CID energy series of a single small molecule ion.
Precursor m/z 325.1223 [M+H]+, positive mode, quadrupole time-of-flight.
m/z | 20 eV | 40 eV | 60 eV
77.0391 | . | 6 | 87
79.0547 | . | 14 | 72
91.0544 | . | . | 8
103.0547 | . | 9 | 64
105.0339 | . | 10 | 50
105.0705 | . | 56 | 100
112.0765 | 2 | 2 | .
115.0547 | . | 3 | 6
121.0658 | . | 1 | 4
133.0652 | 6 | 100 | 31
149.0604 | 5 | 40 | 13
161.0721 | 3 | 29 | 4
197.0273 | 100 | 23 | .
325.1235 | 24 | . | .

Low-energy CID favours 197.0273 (C9H9O3S+), whereas high-energy CID favours 105.0705 (C8H9+).
Question: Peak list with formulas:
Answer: 197.0273 C9H9O3S+; 133.0652 C9H9O+; 105.0705 C8H9+; 105.0339 C7H5O+; 103.0547 C8H7+; 79.0547 C6H7+; 77.0391 C6H5+
Question: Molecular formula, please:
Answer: C15H20N2O4S
Question: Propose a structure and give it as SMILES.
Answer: CC1NC(=O)CCC1NS(=O)(=O)c1ccc2c(c1)CCCO2
Question: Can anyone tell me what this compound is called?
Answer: N-(2-methyl-6-oxopiperidin-3-yl)-3,4-dihydro-2H-1-benzopyran-6-sulfonamide
